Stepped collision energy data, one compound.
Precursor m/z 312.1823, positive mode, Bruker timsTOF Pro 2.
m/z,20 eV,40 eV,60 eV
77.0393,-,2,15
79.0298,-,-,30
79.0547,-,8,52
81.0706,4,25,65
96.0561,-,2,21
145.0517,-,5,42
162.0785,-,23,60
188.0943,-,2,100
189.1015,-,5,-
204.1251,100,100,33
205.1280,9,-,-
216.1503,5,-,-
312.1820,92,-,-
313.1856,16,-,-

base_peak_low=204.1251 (C10H14N5+); base_peak_high=188.0943 (C9H10N5+)
adduct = [M+H]+
fragments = 204.1251 C10H14N5+; 188.0943 C9H10N5+; 162.0785 C7H8N5+; 145.0517 C7H5N4+; 81.0706 C6H9+; 79.0547 C6H7+; 79.0298 C4H3N2+; 77.0393 C6H5+
formula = C17H21N5O
smiles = CC(C)c1cc(NC(=O)C2CC=CCC2)n(-c2ncccn2)n1
